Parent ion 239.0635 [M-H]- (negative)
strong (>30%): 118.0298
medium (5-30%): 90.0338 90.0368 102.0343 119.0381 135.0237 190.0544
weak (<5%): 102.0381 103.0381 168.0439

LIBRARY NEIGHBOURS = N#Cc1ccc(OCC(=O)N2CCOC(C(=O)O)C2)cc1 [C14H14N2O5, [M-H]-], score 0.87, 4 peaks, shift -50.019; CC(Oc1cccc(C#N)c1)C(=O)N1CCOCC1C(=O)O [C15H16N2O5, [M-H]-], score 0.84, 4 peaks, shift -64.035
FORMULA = C14H9FN2O
FRAGMENTS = 119.0381 C7H5NO-, 118.0298 C7H4NO-, 102.0343 C7H4N-, 90.0338 C6H4N-
SMILES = N#Cc1cccc(C(=O)Nc2ccccc2F)c1
INSTRUMENT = Bruker timsTOF Pro 2
COLLISION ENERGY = 60 eV
CCS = 151.3
